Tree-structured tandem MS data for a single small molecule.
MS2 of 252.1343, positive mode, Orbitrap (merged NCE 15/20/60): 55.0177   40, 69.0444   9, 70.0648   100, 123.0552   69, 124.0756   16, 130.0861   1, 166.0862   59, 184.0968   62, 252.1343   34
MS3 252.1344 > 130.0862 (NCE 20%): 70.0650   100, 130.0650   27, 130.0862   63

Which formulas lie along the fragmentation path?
C12H18N3O3+ -(C6H6N2O)-> C6H12NO2+
- Precursor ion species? [M+H]+
- State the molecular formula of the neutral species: C12H17N3O3
- Translate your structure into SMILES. O=C(O)CC1CCCN1C(=O)CCn1cccn1
